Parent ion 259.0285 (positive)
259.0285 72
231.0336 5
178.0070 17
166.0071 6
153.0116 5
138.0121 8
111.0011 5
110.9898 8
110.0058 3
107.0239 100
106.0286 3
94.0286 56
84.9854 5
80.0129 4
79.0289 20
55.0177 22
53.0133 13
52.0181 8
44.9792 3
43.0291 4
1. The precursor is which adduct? [M+H]+
2. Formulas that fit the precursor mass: C11H6N4O2S (+0.3 ppm), C12H12Cl2O2 (-0.8 ppm), C6H9F2N2O5P (-1.9 ppm); 16 CHNOPSFCl formulas within 5 ppm
3. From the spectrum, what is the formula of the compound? C11H6N4O2S
4. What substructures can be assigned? furan
5. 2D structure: c1coc(-c2nn3c(-c4ccco4)nnc3s2)c1
6. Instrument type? Orbitrap ID-X, MSn scans merged into one pseudo-MS2
7. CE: NCE 20/30/40/60 merged
